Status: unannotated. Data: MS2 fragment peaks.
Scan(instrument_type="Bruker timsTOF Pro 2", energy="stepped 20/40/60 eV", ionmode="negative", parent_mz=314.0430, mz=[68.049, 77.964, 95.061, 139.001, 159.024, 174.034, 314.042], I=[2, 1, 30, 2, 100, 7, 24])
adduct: [M-H]-
formula: C9H12F3N3O4S
smiles: n1cc(C)c(S(=O)(=O)NC(CC(F)(F)F)C(=O)O)n1C
